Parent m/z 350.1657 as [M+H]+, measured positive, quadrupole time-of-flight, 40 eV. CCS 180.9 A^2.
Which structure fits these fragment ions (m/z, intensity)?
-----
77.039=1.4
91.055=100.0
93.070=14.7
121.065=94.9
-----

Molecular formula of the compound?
C16H23N5O2S
Proposed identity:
N-[(2-methoxyphenyl)methyl]-N-methyl-2-{[1-(2-methylpropyl)-1H-1,2,3,4-tetrazol-5-yl]sulfanyl}acetamide
Output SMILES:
COc1ccccc1CN(C)C(=O)CSc1nnnn1CC(C)C
